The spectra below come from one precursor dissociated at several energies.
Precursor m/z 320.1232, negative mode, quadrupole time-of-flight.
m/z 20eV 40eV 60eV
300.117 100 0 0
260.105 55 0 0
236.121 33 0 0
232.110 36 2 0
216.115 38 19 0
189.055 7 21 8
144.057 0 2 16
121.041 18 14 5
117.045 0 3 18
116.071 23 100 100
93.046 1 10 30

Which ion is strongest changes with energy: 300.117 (C13H16F2N3O3-) at the low end, 116.071 (C5H10NO2-) at the high end.
ADDUCT: [M-H]-
FRAGMENTS: 300.117 C13H16F2N3O3-; 260.105 C13H14N3O3-; 236.121 C12H15FN3O-; 232.110 C12H14N3O2-; 216.115 C12H14N3O-; 117.045 C7H5N2-; 116.071 C5H10NO2-; 93.046 C5H5N2-
FORMULA: C13H18F3N3O3
SMILES: CCCC(NC(=O)CC(c1nccn1C)C(F)(F)F)C(=O)O
NAME: 2-[4,4,4-trifluoro-3-(1-methyl-1H-imidazol-2-yl)butanamido]pentanoic acid
